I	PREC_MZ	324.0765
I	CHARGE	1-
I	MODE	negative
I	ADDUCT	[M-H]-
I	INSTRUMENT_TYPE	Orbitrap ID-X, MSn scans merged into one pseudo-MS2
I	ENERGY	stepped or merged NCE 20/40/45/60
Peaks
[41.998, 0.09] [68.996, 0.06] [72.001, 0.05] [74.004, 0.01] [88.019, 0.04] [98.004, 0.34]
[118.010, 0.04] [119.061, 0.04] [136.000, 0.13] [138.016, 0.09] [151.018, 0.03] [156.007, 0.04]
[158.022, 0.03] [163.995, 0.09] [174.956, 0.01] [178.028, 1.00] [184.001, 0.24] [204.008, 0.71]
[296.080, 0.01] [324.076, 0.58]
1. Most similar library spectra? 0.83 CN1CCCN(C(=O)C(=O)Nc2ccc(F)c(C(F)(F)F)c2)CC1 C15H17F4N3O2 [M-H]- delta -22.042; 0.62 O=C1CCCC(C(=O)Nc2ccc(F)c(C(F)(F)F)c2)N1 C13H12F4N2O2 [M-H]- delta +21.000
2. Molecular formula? C15H11F4N3O
3. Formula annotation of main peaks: 204.008 C8H2F4NO-; 184.001 C8HF3NO-; 178.028 C7H4F4N-; 138.016 C7H2F2N-; 41.998 CNO-
4. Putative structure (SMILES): O=C(Nc1ccc(F)c(C(F)(F)F)c1)c1cc(C2CC2)ncn1
